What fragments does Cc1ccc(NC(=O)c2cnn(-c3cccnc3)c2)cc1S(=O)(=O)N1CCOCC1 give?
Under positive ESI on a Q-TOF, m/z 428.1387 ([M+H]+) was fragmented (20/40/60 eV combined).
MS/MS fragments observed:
86.061 : 58 = C4H8NO+
145.041 : 23
145.065 : 61
172.051 : 368 = C9H6N3O+
220.088 : 24
232.088 : 21
250.101 : 27
257.083 : 109
260.080 : 20
275.094 : 374 = C16H11N4O+
277.109 : 266 = C16H13N4O+
428.141 : 999 = C20H22N5O4S+
